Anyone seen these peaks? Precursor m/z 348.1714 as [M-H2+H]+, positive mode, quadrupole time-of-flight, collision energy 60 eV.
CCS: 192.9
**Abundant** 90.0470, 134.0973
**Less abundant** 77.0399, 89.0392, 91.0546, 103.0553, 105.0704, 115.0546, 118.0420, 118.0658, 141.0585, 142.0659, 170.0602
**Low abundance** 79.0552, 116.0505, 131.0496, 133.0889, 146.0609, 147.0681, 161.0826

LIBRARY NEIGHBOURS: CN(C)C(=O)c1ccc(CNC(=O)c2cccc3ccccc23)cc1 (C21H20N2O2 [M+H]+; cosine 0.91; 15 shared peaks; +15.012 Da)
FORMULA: C21H23N3O2
DIAGNOSTIC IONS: 91.0546 = benzyl/tropylium, 77.0399 = phenyl
SMILES: CN(C)C(=O)c1ccc(CNC(=O)c2cccc(N3CC=CC3)c2)cc1
